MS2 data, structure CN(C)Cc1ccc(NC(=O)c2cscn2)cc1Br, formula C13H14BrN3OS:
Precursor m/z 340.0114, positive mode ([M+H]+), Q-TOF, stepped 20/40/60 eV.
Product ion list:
strong (>30%): 111.9855 [C4H2NOS+] 294.9538 [C11H8BrN2OS+]
medium (5-30%): 83.9904 [C3H2NS+] 184.9601
